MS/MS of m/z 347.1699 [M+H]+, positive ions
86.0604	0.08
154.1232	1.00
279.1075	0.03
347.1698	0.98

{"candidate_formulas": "C11H27ClN4O6 (+2.1 ppm), C15H21F3N4O2 (+2.8 ppm), C15H30ClF2O2P (-4.0 ppm), C13H20F6N4 (+9.8 ppm); 57 CHNOPSFCl formulas within 10 ppm", "formula": "C15H21F3N4O2", "groups": "amide, tertiary amine, morpholine, pyrazole, trifluoromethyl", "smiles": "O=C(Nc1cnn(CC(F)(F)F)c1)C1COCCN1CC1CCC1", "instrument": "Bruker timsTOF Pro 2", "collision_energy": "20 eV", "ccs": "183.2"}
